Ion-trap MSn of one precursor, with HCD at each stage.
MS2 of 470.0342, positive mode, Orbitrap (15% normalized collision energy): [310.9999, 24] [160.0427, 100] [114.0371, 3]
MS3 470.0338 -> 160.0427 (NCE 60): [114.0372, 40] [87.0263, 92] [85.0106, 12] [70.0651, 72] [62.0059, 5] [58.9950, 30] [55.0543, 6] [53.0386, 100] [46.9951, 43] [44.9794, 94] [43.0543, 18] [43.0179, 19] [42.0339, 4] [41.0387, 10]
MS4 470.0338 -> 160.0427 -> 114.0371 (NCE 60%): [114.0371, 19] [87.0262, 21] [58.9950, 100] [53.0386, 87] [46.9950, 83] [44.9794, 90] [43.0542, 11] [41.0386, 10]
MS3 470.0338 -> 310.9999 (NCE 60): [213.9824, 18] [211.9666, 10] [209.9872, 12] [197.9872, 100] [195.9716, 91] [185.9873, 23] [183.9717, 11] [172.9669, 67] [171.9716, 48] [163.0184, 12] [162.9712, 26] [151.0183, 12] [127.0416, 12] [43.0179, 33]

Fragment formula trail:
C19H18Cl2N3O5S+ -(C13H8Cl2N2O3)-> C6H10NO2S+ -(CH2O2)-> C5H8NS+
Adduct: [M+H]+
Write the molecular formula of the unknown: C19H17Cl2N3O5S
Known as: dicloxacillin
Best-matching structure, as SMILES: Cc1onc(-c2c(Cl)cccc2Cl)c1C(=O)NC1C(=O)N2C1SC(C)(C)C2C(=O)O
